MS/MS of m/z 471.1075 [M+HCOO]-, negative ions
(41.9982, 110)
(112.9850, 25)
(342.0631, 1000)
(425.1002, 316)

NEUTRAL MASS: 426.1095
CANDIDATE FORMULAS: C21H19ClN4O4 (-0.4 ppm), C17H23ClF3N2O3P (+1.4 ppm), C11H27N2O11PS (+4.6 ppm); 135 CHNOPSFCl formulas within 5 ppm
FORMULA: C21H19ClN4O4
FRAGMENTS: 425.1002 C21H18ClN4O4-; 41.9982 CNO-
CLASS: Organoheterocyclic compounds > Quinolines and derivatives > Quinoline carboxamides
NAME: Lenvatinib
SMILES: COc1cc2nccc(Oc3ccc(NC(=O)NC4CC4)c(Cl)c3)c2cc1C(N)=O
INSTRUMENT: Orbitrap ID-X, MSn scans merged into one pseudo-MS2
COLLISION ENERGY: NCE 15/20/40/60 merged
